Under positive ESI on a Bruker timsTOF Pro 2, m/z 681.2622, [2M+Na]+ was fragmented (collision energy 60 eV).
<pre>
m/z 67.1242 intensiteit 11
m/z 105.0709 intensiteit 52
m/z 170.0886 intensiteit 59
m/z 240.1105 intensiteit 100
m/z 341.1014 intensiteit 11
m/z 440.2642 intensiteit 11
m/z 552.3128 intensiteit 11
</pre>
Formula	C17H19N3O4
Precursor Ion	C34H38N6NaO8+
Smiles	CC(C)N(Cc1nc2ccccc2c(=O)[nH]1)C(=O)C1CC1C(=O)O
